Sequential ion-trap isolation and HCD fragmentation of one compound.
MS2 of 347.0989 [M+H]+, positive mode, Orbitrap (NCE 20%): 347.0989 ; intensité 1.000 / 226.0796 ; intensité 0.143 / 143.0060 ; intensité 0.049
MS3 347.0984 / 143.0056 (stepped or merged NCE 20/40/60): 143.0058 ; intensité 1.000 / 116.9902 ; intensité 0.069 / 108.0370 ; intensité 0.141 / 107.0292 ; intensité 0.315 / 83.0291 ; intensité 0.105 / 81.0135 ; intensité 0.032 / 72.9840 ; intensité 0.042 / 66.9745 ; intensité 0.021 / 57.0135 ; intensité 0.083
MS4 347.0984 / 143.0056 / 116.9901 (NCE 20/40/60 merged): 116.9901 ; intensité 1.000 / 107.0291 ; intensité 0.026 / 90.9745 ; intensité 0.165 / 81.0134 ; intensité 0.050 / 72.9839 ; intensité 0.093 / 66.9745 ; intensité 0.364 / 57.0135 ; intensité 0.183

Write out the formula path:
C15H21ClFN2O2S+, minus C8H16N2O2S gives C7H5ClF+, minus C2H2 gives C5H3ClF+
Q: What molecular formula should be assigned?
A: C15H20ClFN2O2S
Q: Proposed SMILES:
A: O=S(=O)(NC1CCCN(Cc2c(F)cccc2Cl)C1)C1CC1
